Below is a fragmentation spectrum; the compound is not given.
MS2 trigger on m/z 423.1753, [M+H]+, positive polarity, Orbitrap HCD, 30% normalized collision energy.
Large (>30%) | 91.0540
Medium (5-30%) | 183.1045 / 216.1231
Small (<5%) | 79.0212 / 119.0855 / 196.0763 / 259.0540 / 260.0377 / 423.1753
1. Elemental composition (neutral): C24H26N2O3S
2. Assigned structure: CCCCN(Cc1ccccc1)C(=O)c1ccc(S(=O)(=O)Nc2ccccc2)cc1
